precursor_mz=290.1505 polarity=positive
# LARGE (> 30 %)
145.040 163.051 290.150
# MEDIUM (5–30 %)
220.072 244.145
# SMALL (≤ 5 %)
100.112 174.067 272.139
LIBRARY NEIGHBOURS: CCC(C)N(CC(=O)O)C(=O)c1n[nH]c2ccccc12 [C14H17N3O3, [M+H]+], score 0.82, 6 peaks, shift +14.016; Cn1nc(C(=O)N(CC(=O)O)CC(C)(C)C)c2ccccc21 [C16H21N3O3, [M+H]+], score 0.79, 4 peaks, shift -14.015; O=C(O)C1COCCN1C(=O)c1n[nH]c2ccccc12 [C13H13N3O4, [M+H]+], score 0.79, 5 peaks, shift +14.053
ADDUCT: [M+H]+
NEUTRAL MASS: 289.1426
FORMULA: C15H19N3O3
NEUTRAL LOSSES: CH2O2 (formic acid (or H2O + CO)) to 244.145
GROUPS: carboxylic acid; amide; pyridine; imidazole
SMILES: CC(C)(C)CN(CC(=O)O)C(=O)c1cn2ccccc2n1
INSTRUMENT: Bruker timsTOF Pro 2
COLLISION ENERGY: 20 eV
CCS: 168.8
